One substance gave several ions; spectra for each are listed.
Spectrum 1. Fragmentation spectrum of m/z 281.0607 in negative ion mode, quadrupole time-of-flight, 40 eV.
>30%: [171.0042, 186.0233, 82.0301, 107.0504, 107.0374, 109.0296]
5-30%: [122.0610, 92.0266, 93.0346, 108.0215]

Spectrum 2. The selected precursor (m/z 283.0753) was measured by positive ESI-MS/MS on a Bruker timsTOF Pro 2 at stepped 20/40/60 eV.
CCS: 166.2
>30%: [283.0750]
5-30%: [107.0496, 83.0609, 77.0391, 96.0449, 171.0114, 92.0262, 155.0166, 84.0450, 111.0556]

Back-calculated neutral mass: 282.0680 from 281.0607 as [M-H]-; 282.0680 from 283.0753 as [M+H]+.
formula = C12H14N2O4S
fragments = from the [M+H]+ precursor, 171.0114 C7H7O3S+; 107.0496 C7H7O+; 96.0449 C5H6NO+; 83.0609 C4H7N2+; 77.0391 C6H5+
smiles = C(NS(=O)(=O)c1cccc(OC)c1)c1ocnc1C
name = 3-methoxy-N-[(4-methyl-1,3-oxazol-5-yl)methyl]benzene-1-sulfonamide
